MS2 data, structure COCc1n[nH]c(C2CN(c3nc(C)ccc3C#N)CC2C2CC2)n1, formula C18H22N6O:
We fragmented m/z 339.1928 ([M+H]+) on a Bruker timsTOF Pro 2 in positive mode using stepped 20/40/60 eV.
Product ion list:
**Big peaks** 339.1933 [C18H23N6O+]
**Mid-size peaks** 117.0471 [C7H5N2+] 133.0644 134.0722 [C7H8N3+] 146.0721 [C8H8N3+] 162.1033 [C9H12N3+] 184.0878 [C11H10N3+] 194.1292 [C10H16N3O+] 196.0884 [C12H10N3+] 209.1084 [C14H13N2+] 210.1064 226.1345 [C14H16N3+] 279.1610 307.1671 [C17H19N6+]
**Small peaks** 91.0544 [C7H7+] 146.0978 174.1031 [C10H12N3+] 197.0948 198.1028 [C12H12N3+] 224.1181 [C14H14N3+]
Collision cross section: 183.8
